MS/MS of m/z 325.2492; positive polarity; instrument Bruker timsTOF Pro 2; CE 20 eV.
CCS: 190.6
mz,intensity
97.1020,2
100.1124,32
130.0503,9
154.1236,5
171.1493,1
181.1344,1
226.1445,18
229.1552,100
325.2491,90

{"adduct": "[M+H]+", "neutral_mass": "324.2413", "precursor_ion": "C18H33N2O3+", "fragments": "229.1552 C11H21N2O3+, 226.1445 C12H20NO3+, 154.1236 C9H16NO+, 130.0503 C5H8NO3+, 100.1124 C6H14N+", "formula": "C18H32N2O3", "rdbe": "4", "groups": "amide", "smiles": "CC1CCCC(OCC(=O)NCCC(=O)N2CCCCCC2)C1"}
